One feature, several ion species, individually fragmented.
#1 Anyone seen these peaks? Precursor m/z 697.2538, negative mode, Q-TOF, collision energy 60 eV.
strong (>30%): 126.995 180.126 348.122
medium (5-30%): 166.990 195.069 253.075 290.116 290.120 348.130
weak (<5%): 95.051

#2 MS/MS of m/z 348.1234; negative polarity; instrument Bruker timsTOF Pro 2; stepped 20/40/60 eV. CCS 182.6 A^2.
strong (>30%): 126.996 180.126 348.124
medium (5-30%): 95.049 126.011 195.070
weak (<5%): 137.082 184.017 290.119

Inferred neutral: 349.1305 from 697.2538 as [2M-H]-, 349.1307 from 348.1234 as [M-H]-
{"formula": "C16H20ClN5O2", "fragments": "from the [2M-H]- precursor, 253.075 C12H14ClN2O2-; 195.069 C10H12ClN2-; 180.126 C8H14N5-; 126.995 C6H4ClO-; 95.051 C6H7O-", "smiles": "Cc1nc(CN2CCN(C(=O)COc3ccc(Cl)cc3)CC2)n[nH]1"}
